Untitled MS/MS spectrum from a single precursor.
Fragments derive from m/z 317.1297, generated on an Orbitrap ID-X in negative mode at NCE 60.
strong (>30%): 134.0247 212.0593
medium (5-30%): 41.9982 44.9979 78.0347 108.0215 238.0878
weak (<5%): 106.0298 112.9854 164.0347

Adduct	[M-H]-
Neutral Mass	318.1368
Precursor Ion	C20H17N2O2-
Formula	C20H18N2O2
Groups	amide, benzene ring, pyridine
Smiles	Cc1ccc(Oc2ccc(NC(=O)c3ccncc3)cc2)cc1C
